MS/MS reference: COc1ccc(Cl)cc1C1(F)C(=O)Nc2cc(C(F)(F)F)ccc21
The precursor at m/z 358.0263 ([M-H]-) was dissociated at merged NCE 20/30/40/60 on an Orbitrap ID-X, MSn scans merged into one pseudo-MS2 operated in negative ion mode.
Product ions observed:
strong (>30%): 358.0245
medium (5-30%): 338.0185 322.9951 41.9981
weak (<5%): 318.0123 310.0239 307.0002 302.0419 282.9828
